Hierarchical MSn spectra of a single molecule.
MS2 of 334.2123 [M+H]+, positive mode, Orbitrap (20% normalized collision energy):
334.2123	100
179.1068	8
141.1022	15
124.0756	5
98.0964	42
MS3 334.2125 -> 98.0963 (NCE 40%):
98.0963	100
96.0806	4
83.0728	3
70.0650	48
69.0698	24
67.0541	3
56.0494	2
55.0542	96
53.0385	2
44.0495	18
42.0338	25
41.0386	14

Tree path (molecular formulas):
C18H28N3O3+ -(C12H16N2O3)-> C6H12N+
Which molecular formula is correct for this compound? C18H27N3O3. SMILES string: C1CCN(CC(=O)NN=Cc2ccc(OCC)c(OCC)c2)CC1.
